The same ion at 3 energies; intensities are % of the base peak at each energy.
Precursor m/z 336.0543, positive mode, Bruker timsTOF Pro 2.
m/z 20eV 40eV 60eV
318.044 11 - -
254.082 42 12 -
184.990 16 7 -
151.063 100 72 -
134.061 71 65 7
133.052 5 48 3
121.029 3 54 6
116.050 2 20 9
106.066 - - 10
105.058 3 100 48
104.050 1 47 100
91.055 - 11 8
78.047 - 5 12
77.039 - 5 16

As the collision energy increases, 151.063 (C8H9NO2+) gives way to 104.050 (C7H6N+) as the dominant ion.
How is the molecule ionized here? [M+H]+
Assigned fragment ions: 318.044 C15H12NO5S+, 184.990 C7H5O4S+, 151.063 C8H9NO2+, 134.061 C8H8NO+, 133.052 C8H7NO+, 121.029 C7H5O2+, 116.050 C8H6N+, 105.058 C7H7N+
State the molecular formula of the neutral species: C15H13NO6S
Structure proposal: CN(c1ccccc1C(=O)O)S(=O)(=O)c1ccc2c(c1)OCO2
